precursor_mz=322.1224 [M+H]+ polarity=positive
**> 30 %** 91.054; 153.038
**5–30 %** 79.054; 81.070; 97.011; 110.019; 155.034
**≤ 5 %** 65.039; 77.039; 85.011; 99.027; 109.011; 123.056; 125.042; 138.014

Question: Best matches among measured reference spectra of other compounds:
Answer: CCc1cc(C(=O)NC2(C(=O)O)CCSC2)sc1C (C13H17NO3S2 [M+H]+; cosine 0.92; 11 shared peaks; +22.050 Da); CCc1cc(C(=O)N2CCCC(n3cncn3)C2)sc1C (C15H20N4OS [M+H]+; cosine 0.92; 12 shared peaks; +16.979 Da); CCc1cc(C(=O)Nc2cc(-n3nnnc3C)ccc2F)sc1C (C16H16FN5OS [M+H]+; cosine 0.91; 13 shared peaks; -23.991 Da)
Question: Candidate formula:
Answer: C15H19N3O3S
Question: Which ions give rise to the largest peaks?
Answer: 153.038 C8H9OS+, 110.019 C6H6S+, 97.011 C5H5S+
Question: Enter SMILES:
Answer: c1c(C(=O)NC2(c3ncon3)CCOCC2)sc(C)c1CC
Question: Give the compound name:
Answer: 4-ethyl-5-methyl-N-[4-(1,2,4-oxadiazol-3-yl)oxan-4-yl]thiophene-2-carboxamide
Question: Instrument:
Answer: Bruker timsTOF Pro 2
Question: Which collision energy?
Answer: 60 eV
Question: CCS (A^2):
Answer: 172.9
